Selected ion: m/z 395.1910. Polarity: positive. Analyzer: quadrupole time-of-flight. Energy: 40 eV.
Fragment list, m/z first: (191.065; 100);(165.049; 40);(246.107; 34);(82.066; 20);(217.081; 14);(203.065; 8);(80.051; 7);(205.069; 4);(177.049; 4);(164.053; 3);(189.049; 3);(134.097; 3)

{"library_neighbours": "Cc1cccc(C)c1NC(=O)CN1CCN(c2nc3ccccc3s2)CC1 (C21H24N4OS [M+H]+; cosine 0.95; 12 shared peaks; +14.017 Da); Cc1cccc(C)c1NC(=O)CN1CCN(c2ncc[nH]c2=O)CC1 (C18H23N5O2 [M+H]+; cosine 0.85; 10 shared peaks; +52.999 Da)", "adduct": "[M+H]+", "neutral_mass": "394.1827", "formula": "C22H26N4OS", "smiles": "Cc1ccc2sc(N3CCN(CC(=O)Nc4c(C)cccc4C)CC3)nc2c1"}
